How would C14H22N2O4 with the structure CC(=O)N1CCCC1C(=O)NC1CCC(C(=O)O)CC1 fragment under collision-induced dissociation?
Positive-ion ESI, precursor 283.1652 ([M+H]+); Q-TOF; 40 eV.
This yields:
70.066 100 C4H8N+
112.076 95 C6H10NO+
140.072 6 C7H10NO2+
144.102 2 C7H14NO2+
CCS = 164.9
